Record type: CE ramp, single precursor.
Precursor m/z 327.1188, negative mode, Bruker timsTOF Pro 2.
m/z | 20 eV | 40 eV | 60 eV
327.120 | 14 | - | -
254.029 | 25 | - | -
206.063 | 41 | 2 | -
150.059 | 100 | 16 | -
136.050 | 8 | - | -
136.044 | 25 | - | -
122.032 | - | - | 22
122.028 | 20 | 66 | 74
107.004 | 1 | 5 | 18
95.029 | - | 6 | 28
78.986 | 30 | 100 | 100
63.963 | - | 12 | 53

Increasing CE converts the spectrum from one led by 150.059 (C5H12NO2S-) to one led by 78.986 (CH3O2S-).
1. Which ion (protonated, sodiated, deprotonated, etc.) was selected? [M-H]-
2. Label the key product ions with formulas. 254.029 C11H9FNO3S-; 150.059 C5H12NO2S-; 136.044 C4H10NO2S-; 122.028 C3H8NO2S-; 78.986 CH3O2S-; 63.963 O2S-
3. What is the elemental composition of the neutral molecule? C15H21FN2O3S
4. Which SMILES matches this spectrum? CCN(CC)S(=O)(=O)CC(=O)NC1CC1c1ccccc1F
